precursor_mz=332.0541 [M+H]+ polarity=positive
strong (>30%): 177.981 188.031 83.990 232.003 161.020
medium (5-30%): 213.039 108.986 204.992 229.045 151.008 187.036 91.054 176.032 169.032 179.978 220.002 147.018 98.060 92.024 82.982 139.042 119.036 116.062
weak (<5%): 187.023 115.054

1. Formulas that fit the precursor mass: C13H10N5O4P (-0.7 ppm), C10H8F3N7OS (+1.5 ppm), C19H9NO5 (-3.8 ppm), C15H13N3O2S2 (+5.8 ppm); 87 CHNOPSFCl formulas within 10 ppm
2. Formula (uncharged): C10H8F3N7OS
3. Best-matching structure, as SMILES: COCc1nnc(Sc2cc(C(F)(F)F)nc3ncnn23)[nH]1
4. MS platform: Bruker timsTOF Pro 2
5. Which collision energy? 60 eV
6. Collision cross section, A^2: 168.5
